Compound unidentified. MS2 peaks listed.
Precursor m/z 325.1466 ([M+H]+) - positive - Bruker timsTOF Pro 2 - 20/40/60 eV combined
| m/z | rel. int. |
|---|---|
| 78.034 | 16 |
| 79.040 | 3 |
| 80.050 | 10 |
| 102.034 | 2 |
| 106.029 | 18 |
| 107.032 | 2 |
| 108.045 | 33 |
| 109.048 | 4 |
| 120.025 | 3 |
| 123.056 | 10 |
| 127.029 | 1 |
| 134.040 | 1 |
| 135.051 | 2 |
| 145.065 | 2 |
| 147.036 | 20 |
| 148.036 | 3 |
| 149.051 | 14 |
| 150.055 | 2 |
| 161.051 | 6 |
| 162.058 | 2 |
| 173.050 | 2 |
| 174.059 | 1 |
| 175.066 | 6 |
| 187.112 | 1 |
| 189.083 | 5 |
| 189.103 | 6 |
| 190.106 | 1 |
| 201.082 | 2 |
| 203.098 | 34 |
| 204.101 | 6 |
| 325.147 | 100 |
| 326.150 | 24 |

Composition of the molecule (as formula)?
C18H17FN4O
Give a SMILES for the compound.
N#Cc1ccc(N2CCCC(NC(=O)c3cccnc3)C2)c(F)c1
